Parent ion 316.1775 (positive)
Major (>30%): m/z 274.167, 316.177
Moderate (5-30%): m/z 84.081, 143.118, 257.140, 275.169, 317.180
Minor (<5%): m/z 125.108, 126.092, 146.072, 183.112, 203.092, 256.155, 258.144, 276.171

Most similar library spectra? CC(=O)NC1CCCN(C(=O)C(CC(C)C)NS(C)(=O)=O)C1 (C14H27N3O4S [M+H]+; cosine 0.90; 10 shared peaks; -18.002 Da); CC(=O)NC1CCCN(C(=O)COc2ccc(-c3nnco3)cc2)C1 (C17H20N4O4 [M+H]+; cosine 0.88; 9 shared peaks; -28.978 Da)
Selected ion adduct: [M+H]+
Candidate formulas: C16H21N5O2 (+2.2 ppm), C14H26N3O3P (-3.0 ppm), C13H25ClF3N3 (+4.2 ppm); 24 CHNOPSFCl formulas within 10 ppm
Suggest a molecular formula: C16H21N5O2
Major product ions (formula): 274.167 C14H20N5O+, 257.140 C14H17N4O+, 146.072 C8H8N3+, 143.118 C7H15N2O+, 84.081 C5H10N+
Diagnostic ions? 84.081 = tetrahydropyridinium (piperidine type)
Write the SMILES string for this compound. CC(=O)NC1CCCN(C(=O)Cn2cc(-n3cccc3)cn2)C1
Instrument: Bruker timsTOF Pro 2
Energy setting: 20 eV
CCS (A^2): 176.5
